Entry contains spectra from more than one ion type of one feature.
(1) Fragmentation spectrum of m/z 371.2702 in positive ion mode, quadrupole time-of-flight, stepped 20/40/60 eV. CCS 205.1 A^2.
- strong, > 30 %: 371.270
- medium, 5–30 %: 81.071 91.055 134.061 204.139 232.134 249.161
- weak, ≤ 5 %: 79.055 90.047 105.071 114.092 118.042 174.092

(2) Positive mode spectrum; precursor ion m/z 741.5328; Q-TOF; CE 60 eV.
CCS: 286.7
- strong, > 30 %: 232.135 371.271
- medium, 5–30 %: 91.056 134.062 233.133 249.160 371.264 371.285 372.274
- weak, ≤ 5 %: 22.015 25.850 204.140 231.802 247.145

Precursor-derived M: 370.2629 from 371.2702 as [M+H]+, 370.2628 from 741.5328 as [2M+H]+.
FORMULA	C23H34N2O2
FRAGMENTS	from the [M+H]+ precursor, 249.161 C14H21N2O2+, 232.134 C14H18NO2+, 134.061 C8H8NO+, 91.055 C7H7+, 81.071 C6H9+
SMILES	CC1CN(C(=O)c2ccc(CNC3CCCCC3C3CC3)cc2)CC(C)O1
